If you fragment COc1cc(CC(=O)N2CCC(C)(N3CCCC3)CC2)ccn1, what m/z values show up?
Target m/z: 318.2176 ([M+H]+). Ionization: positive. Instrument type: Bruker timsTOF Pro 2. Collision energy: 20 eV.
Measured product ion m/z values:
**above 30% of base peak** 318.218 [C18H28N3O2+]; 247.144 [C14H19N2O2+]
**5-30%** 169.170 [C10H21N2+]; 150.055 [C8H8NO2+]; 84.080 [C5H10N+]; 72.081 [C4H10N+]
**below 5%** 191.082 [C10H11N2O2+]
CCS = 168.5
